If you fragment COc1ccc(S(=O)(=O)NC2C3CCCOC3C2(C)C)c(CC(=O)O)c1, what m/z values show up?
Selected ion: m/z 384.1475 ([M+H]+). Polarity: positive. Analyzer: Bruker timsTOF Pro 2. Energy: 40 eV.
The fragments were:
- strong (over 30%): 93.0704	95.0861	97.0653	139.1121	201.0219
- medium (5 to 30%): 69.0706	77.0392	79.0550	83.0496	91.0548	105.0707	111.0806	121.0652	121.1017	139.0216	155.0163
